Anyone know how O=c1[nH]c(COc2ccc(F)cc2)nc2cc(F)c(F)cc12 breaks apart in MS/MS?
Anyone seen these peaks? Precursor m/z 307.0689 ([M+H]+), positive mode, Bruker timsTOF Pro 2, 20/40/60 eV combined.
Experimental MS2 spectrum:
{"ions": [[101.0190,11],[109.0761,55],[118.0540,10],[128.0322,10],[153.0257,11,"C7H3F2N2+"],[156.0250,9],[165.0325,8],[195.0355,15],[196.0448,100,"C9H6F2N2O+"],[307.0730,52]]}
